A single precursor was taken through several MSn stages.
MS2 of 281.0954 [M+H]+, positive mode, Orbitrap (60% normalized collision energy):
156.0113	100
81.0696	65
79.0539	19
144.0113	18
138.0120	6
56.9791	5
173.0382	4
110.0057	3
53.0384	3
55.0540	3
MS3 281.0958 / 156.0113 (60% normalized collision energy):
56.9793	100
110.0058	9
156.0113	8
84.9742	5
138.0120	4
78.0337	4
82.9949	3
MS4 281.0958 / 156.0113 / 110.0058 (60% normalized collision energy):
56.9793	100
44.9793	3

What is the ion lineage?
C13H17N2O3S+, minus C7H11NO gives C6H6NO2S+, minus CH2O2 gives C5H4NS+
1. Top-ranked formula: C13H16N2O3S
2. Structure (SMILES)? O=C(O)c1csc(CCNC(=O)C2CC=CCC2)n1
